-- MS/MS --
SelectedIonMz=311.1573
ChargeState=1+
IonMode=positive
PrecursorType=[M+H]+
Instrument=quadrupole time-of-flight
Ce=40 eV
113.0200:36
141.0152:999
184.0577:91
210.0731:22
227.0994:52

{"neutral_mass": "310.1493", "fragments": "227.0994 C11H13F2N2O+; 184.0577 C9H8F2NO+; 141.0152 C7H3F2O+", "formula": "C16H20F2N2O2", "rdbe": "7", "smiles": "CCC(C)C(=O)N1CCN(C(=O)c2ccc(F)cc2F)CC1"}
